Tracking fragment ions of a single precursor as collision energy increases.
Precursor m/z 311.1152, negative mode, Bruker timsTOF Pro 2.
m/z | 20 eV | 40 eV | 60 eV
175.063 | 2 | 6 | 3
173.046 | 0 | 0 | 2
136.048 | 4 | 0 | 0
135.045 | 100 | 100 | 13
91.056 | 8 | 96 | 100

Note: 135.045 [C8H7O2-] is the top peak at low CE, replaced by 91.056 [C7H7-] once the energy is high.
ADDUCT	[M-H]-
FRAGMENTS	135.045 C8H7O2-, 91.056 C7H7-
FORMULA	C16H16N4O3
SMILES	Cc1ccccc1C(=O)OCCc1c(C)[nH]c2ncnn2c1=O
